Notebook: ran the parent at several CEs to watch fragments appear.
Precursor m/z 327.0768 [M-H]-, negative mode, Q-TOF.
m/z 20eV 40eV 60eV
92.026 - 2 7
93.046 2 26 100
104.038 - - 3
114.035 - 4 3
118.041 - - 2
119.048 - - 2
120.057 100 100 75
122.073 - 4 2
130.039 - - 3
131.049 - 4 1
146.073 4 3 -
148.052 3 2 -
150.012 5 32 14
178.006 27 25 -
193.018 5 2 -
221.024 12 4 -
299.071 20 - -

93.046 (C5H5N2-) becomes the base peak at high energy, while 120.057 (C6H6N3-) holds that role at low energy.
FRAGMENTS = 221.024 C9H6ClN4O-; 120.057 C6H6N3-; 93.046 C5H5N2-
FORMULA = C15H13ClN6O
SMILES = O=C(c1cn(-c2ccc(Cl)cc2)nn1)N1CCc2nc[nH]c2C1
